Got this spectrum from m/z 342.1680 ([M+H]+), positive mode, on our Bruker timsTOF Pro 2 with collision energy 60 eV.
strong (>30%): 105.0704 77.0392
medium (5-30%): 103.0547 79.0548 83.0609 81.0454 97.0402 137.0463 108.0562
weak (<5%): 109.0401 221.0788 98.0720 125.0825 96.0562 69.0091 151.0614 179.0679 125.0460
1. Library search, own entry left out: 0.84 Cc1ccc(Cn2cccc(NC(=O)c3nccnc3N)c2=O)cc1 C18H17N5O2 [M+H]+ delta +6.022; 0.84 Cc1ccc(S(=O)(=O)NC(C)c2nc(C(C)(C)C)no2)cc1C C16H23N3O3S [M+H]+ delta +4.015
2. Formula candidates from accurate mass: C18H22F3NO2 (+1.3 ppm), C16H19N7O2 (+2.1 ppm), C12H27N3O6S (-3.9 ppm); 45 CHNOPSFCl formulas within 10 ppm
3. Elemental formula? C16H19N7O2
4. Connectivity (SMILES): Cc1nc(Cn2nnc(NC(=O)NC(C)c3ccccc3)c2C)no1
